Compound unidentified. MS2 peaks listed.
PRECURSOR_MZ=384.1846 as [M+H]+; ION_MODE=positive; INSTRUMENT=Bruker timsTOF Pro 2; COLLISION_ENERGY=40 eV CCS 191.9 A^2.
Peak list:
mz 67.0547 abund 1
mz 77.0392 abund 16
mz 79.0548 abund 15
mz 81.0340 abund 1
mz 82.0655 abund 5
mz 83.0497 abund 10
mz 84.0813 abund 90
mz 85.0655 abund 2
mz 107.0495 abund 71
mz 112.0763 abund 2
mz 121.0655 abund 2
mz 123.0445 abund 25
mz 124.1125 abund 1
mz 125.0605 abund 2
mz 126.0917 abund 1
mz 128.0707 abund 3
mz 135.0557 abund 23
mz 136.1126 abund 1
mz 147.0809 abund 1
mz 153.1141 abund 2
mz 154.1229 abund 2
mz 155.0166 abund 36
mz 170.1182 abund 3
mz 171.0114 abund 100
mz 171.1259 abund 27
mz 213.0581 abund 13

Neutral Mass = 383.1766
Precursor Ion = C19H30NO5S+
Fragments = 171.0114 C7H7O3S+; 107.0495 C7H7O+; 84.0813 C5H10N+
Diagnostic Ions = 77.0392 = phenyl
Formula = C19H29NO5S
Rdbe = 6
Groups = sulfonamide, benzene ring, morpholine
Smiles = Cc1cc(S(=O)(=O)N2CC(C)(C)OC3(CCOC3)C2)ccc1OC(C)C
